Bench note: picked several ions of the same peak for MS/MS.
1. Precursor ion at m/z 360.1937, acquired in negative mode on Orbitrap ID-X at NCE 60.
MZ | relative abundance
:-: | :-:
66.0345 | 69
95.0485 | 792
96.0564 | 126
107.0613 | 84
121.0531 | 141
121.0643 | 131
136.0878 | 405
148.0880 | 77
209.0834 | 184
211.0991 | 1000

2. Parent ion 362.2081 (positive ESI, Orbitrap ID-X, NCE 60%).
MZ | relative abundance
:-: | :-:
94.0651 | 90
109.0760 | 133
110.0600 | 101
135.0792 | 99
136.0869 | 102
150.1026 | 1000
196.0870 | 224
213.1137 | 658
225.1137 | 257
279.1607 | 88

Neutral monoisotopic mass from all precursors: 361.2010 from 360.1937 as [M-H]-, 361.2008 from 362.2081 as [M+H]+.
formula: C20H23N7
fragments: from the [M-H]- precursor, 211.0991 C12H11N4-; 209.0834 C12H9N4-; 136.0878 C7H10N3-; 121.0643 C6H7N3-; 95.0485 C4H5N3-
smiles: Cc1nc(C2CCCN(c3nc(-c4cccnc4)nc4c3CCC4)C2)n[nH]1
